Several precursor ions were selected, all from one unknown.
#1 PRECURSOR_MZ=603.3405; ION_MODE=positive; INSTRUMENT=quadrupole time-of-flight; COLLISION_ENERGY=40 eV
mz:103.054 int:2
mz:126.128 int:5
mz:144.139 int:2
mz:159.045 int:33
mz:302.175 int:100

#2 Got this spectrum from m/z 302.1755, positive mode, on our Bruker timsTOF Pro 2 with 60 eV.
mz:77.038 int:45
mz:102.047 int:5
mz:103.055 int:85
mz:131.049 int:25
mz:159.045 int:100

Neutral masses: 301.1666 from 603.3405 as [2M+H]+, 301.1682 from 302.1755 as [M+H]+.
Based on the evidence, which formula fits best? C18H23NO3. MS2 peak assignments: from the [M+H]+ precursor, 159.045 C10H7O2+, 131.049 C9H7O+, 103.055 C8H7+, 102.047 C8H6+, 77.038 C6H5+. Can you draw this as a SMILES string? CCCC1(CO)CCN(C(=O)c2c(C)oc3ccccc23)C1.
